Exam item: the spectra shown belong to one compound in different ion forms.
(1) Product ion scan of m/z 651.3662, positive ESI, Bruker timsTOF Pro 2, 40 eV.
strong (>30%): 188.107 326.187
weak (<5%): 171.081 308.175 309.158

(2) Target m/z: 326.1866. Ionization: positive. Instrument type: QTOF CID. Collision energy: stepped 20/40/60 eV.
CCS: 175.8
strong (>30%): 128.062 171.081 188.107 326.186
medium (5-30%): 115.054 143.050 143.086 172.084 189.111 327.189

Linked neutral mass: 325.1795 from 651.3662 as [2M+H]+; 325.1793 from 326.1866 as [M+H]+
Formula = C19H23N3O2
Fragments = from the [M+H]+ precursor, 188.107 C12H14NO+, 171.081 C12H11O+, 143.050 C10H7O+, 128.062 C10H8+, 115.054 C9H7+
Smiles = CN(Cc1cccc(=O)[nH]1)C(=O)c1ccc2c(c1)C(CN)CCC2
